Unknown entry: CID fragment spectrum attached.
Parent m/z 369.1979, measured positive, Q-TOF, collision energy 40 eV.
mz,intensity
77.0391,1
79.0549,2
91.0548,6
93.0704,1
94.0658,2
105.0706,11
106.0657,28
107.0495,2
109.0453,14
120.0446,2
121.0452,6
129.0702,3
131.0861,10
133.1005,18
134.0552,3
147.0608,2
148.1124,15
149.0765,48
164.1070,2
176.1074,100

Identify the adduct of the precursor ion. [M+H]+. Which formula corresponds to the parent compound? C22H25FN2O2. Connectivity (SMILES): CC(C)C(=O)Nc1cccc(CNC(=O)C2(c3cccc(F)c3)CCC2)c1.
